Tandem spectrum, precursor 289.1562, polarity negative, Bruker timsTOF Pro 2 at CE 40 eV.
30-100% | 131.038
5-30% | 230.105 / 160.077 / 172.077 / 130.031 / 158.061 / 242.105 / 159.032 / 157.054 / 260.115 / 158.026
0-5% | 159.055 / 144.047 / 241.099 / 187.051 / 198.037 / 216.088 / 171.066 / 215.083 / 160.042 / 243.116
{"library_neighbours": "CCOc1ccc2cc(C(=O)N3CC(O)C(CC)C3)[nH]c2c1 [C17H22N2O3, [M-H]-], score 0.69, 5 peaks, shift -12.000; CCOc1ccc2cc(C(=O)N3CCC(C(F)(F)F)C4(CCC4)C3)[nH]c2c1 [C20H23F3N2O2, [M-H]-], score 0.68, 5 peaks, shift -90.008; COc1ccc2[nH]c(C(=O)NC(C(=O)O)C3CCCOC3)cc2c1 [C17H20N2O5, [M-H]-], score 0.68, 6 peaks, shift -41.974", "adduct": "[M-H]-", "candidate_formulas": "C16H22N2O3 (+1.5 ppm), C14H24F2N2S (+2.2 ppm), C14H19FN6 (-7.1 ppm), C16H25ClF2 (+7.6 ppm); 14 CHNOPSFCl formulas within 10 ppm", "formula": "C16H22N2O3", "fragments": "230.105 C13H14N2O2-; 160.077 C10H10NO-; 131.038 C8H5NO-", "smiles": "CCCN(CCO)C(=O)c1cc2ccc(OCC)cc2[nH]1"}
